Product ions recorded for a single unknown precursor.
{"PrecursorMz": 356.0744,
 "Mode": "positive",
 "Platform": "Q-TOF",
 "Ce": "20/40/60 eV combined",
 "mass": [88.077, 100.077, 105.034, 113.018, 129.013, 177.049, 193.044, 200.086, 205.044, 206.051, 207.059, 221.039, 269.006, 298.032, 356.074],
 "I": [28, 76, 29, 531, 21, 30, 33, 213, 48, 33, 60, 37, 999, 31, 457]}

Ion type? [M+H]+. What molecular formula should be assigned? C14H17N3O4S2. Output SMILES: Cc1nnc(COc2ccccc2S(=O)(=O)N2CC(CO)C2)s1.
